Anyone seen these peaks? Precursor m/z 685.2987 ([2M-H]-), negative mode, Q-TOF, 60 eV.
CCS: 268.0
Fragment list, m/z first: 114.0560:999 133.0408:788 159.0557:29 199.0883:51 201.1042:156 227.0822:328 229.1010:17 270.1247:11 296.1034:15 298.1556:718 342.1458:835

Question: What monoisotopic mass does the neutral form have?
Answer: 343.1532
Question: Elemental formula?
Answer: C18H21N3O4
Question: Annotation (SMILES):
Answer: O=C(O)C1CCCN1C(=O)C1CCN(c2nc3ccccc3o2)CC1
